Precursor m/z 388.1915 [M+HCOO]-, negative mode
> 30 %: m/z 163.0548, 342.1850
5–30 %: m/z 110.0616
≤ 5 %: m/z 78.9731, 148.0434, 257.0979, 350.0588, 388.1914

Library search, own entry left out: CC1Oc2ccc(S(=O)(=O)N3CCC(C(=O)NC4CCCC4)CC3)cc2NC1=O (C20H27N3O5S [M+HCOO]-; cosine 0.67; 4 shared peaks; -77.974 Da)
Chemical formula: C16H29N3O3S
Annotated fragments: 342.1850 C16H28N3O3S-, 163.0548 C5H11N2O2S-, 110.0616 C6H8NO-, 78.9731 HNO2S-
Index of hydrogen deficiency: 4
Proposed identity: N-(pent-4-en-2-yl)-1-(piperidine-1-sulfonyl)piperidine-4-carboxamide
What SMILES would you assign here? C1CCCCN1S(=O)(=O)N1CCC(C(=O)NC(C)CC=C)CC1
Instrument: Bruker timsTOF Pro 2
Energy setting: stepped 20/40/60 eV
CCS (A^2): 192.5
